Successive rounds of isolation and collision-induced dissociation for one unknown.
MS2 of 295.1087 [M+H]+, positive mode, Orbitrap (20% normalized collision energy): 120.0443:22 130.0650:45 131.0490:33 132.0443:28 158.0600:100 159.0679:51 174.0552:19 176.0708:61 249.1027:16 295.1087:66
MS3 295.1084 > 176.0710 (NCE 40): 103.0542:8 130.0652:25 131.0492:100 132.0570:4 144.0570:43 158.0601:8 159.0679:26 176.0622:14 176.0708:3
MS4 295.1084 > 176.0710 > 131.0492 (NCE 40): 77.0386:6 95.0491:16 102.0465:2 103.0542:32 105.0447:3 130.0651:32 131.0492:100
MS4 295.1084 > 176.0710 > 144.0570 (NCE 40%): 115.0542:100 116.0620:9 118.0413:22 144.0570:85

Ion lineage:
C17H15N2O3+ -(C7H5NO)-> C10H10NO2+ -(CH3NO)-> C9H7O+
C17H15N2O3+ -(C7H5NO)-> C10H10NO2+ -(H2NO)-> C10H8O+
FORMULA	C17H14N2O3
CLASS	Benzopyrans / 1-benzopyrans
NAME	PHCCC
SMILES	O=C(Nc1ccccc1)C12CC1C(=NO)c1ccccc1O2
